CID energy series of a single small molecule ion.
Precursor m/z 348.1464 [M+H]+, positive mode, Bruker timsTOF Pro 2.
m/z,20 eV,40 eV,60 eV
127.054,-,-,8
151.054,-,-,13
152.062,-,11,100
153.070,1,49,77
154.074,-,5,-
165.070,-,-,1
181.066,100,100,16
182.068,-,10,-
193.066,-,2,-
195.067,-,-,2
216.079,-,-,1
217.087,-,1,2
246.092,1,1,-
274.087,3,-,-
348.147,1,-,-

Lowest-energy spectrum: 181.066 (C13H9O+) on top. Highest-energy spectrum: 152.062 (C12H8+) on top.
FORMULA: C19H17N5O2
SMILES: NC(=O)c1cn(C2CN(C(=O)c3ccccc3-c3ccccc3)C2)nn1
NAME: 1-(1-{[1,1'-biphenyl]-2-carbonyl}azetidin-3-yl)-1H-1,2,3-triazole-4-carboxamide
